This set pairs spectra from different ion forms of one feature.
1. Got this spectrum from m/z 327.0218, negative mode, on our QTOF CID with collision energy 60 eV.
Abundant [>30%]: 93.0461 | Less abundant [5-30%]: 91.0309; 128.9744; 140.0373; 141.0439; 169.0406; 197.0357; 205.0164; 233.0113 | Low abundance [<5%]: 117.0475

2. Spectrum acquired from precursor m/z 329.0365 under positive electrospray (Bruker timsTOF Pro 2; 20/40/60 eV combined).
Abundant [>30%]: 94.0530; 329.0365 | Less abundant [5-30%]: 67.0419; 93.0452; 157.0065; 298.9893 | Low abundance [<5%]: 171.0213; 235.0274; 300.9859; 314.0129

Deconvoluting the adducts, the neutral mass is 328.0291 from 327.0218 as [M-H]-, 328.0292 from 329.0365 as [M+H]+.
1. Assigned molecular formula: C13H13ClN2O4S
2. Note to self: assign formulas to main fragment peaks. from the [M-H]- precursor, 93.0461 C5H5N2-; 91.0309 C5H3N2-
3. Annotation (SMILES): COc1cc(S(=O)(=O)Nc2cccnc2)c(OC)cc1Cl
4. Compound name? 4-chloro-2,5-dimethoxy-N-(pyridin-3-yl)benzene-1-sulfonamide
